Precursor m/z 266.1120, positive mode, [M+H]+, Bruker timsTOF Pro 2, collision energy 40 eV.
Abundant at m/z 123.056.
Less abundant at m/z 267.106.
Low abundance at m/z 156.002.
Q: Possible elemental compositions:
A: C13H16FN3S (-0.7 ppm), C12H18ClF2NO (+0.8 ppm), C10H14F3N3O2 (+3.4 ppm), C10H17F2N3OS (-5.0 ppm), C13H13F2N3O (+7.8 ppm); 14 CHNOPSFCl formulas within 10 ppm
Q: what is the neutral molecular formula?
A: C10H14F3N3O2
Q: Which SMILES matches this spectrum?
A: Cc1cc(C(=O)NCC(C)(O)C(F)(F)F)nn1C
